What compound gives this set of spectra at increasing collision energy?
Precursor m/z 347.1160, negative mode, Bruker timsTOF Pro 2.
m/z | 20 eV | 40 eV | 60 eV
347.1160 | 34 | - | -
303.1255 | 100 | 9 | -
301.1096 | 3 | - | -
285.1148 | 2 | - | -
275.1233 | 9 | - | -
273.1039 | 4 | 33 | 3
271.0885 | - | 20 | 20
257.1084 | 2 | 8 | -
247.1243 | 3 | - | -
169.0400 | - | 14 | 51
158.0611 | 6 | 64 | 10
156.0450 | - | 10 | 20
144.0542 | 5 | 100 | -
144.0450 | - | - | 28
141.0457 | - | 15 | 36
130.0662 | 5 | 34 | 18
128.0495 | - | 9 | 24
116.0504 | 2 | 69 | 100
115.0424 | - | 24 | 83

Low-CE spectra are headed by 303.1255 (C18H15N4O-); high-CE spectra are headed by 116.0504 (C8H6N-).
- Selected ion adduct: [M-H]-
- Top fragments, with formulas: 303.1255 C18H15N4O-, 158.0611 C10H8NO-, 156.0450 C10H6NO-, 144.0450 C9H6NO-, 130.0662 C9H8N-, 128.0495 C9H6N-, 116.0504 C8H6N-, 115.0424 C8H5N-
- What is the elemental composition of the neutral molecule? C19H16N4O3
- Structure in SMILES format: O=C(O)C1Cc2ccccc2CN1C(=O)c1ccc(-n2ccnn2)cc1
